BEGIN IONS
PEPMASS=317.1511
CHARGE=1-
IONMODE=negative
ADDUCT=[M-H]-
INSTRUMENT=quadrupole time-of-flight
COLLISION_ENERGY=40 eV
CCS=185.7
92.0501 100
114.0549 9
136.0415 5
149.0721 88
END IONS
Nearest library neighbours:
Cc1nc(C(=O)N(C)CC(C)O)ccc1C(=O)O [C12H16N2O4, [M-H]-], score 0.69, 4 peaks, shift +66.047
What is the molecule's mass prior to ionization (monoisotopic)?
318.1580
Identify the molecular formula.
C17H22N2O4
What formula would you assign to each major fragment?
149.0721 C8H9N2O-; 136.0415 C7H6NO2-; 114.0549 C5H8NO2-; 92.0501 C6H6N-
Substructure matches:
carboxylic acid; amide; benzene ring
Report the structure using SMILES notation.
O=C(CCC1CCCC1)NCC(=O)Nc1cccc(C(=O)O)c1
